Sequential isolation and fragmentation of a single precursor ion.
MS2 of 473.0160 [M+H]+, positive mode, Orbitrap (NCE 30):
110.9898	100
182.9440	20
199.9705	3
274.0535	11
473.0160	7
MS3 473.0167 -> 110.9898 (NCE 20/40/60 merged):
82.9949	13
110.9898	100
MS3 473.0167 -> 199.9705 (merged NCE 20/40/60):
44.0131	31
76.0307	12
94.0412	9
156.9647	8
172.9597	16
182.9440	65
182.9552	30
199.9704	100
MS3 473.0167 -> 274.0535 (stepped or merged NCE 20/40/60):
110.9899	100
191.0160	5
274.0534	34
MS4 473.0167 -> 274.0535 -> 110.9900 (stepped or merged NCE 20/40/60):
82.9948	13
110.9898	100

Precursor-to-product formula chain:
C21H18BrN2O4S+ -(C16H15BrN2O3)-> C5H3OS+
C21H18BrN2O4S+ -(C14H11NO3S)-> C7H7BrNO+
C21H18BrN2O4S+ -(C7H6BrNO)-> C14H12NO3S+ -(C9H9NO2)-> C5H3OS+
{"formula": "C21H17BrN2O4S", "smiles": "CCOc1cc(C=NNC(=O)c2ccc(Br)cc2)ccc1OC(=O)c1cccs1"}
